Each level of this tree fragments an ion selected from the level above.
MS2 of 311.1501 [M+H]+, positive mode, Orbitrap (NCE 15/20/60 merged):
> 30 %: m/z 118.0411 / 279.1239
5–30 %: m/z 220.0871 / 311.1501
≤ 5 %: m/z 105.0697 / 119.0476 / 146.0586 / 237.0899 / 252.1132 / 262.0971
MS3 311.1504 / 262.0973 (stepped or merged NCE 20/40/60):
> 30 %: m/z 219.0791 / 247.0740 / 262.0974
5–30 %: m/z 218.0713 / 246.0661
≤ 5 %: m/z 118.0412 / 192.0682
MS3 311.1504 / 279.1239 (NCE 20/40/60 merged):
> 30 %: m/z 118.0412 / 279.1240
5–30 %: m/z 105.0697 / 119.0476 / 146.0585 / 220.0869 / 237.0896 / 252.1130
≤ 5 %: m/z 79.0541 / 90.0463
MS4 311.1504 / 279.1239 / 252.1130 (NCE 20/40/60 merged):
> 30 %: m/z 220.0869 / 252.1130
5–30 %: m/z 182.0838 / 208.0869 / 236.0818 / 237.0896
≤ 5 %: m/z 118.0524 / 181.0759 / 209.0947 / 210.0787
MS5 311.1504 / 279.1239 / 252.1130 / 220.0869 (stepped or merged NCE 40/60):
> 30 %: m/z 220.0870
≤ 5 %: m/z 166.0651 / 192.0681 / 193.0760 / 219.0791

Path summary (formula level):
C17H19N4O2+, minus CH7NO gives C16H12N3O+
C17H19N4O2+, minus CH4O gives C16H15N4O+, minus CHN gives C15H14N3O+, minus CH4O gives C14H10N3+
Molecular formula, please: C17H18N4O2. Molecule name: N-[2-Methoxy-2-(2-methoxyphenyl)ethyl]pyrido[3,4-d]pyrimidin-4-amine. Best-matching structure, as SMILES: n1cnc(NCC(OC)c2ccccc2OC)c2ccncc12.
